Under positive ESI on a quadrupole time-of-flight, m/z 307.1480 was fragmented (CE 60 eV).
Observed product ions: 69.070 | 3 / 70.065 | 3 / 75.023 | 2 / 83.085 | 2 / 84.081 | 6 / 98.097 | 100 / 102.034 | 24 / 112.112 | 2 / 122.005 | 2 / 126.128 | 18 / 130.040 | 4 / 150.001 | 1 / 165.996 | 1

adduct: [M+H]+
neutral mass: 306.1402
precursor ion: C16H23N2O2S+
fragments: 126.128 C8H16N+; 102.034 C7H4N+; 98.097 C6H12N+; 84.081 C5H10N+
diagnostic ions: 84.081 = tetrahydropyridinium (piperidine type)
formula: C16H22N2O2S
rdbe: 7
groups: tertiary amine; nitrile; benzene ring; piperidine
smiles: CC1CCN(CCS(=O)(=O)c2ccc(C#N)cc2)C(C)C1
